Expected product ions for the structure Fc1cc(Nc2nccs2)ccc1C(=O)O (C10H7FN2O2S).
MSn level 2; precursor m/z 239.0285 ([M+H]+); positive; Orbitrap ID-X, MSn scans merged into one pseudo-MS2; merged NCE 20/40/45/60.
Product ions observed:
(239.0285,100) C10H8FN2O2S+
(58.9949,18)
(74.0058,16)
(195.0388,12) C9H8FN2S+
(131.0603,9)
(193.0231,9) C9H6FN2S+
(175.0326,6) C9H7N2S+
(111.0477,4) C6H6FN+
(162.0588,4)
(122.0400,4) C7H5FN+
(154.0121,3)
(174.0247,3) C9H6N2S+
(113.0395,3) C6H6FO+
(100.0088,3) C3H4N2S+
(221.0183,2) C10H6FN2OS+
(148.0215,2)
(134.0058,2)
(83.0289,2)
(99.0011,2) C3H3N2S+
(57.9870,2)
